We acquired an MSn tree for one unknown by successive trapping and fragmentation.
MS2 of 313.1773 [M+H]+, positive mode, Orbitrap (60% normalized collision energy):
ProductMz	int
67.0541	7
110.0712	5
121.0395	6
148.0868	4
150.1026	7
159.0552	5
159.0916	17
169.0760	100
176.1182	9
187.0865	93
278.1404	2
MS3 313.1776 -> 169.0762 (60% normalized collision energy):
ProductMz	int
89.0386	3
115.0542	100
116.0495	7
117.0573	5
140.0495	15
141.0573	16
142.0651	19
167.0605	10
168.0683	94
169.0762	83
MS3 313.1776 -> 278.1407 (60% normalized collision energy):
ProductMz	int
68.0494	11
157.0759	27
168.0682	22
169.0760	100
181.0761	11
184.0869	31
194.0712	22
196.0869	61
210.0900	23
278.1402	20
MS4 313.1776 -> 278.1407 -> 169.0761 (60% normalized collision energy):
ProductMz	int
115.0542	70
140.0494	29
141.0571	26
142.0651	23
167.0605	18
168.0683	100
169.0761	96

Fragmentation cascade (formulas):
C16H21N6O+ -(C5H12N4O)-> C11H9N2+
C16H21N6O+ -(H5NO)-> C16H16N5+ -(C5H7N3)-> C11H9N2+
Candidate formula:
C16H20N6O
Annotation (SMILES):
NC(=O)c1cnccc1N1CCC(c2nnc3n2CCC3)CC1
